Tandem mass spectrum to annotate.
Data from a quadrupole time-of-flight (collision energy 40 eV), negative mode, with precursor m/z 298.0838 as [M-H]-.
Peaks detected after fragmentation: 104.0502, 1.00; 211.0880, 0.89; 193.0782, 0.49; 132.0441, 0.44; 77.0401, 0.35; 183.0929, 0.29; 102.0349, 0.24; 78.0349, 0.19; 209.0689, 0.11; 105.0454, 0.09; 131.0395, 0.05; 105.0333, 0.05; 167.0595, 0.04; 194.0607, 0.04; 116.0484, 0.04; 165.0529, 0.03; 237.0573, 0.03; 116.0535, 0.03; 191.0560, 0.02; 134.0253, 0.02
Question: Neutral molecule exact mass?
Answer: 299.0906
Question: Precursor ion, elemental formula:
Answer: C15H12N3O4-
Question: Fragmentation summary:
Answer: 211.0880 C13H11N2O-, 193.0782 C13H9N2-, 183.0929 C12H11N2-, 132.0441 C8H6NO-, 104.0502 C7H6N-, 102.0349 C7H4N-, 78.0349 C5H4N-, 77.0401 C6H5-
Question: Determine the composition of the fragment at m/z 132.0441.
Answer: C8H6NO-
Question: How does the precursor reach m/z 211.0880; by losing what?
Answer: C2HNO3
Question: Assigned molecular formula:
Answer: C15H13N3O4
Question: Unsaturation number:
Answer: 11
Question: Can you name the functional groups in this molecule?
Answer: carboxylic acid; amide; benzene ring; pyridine
Question: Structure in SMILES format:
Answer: NC(=O)C(NC(=O)c1ccnc(C(=O)O)c1)c1ccccc1
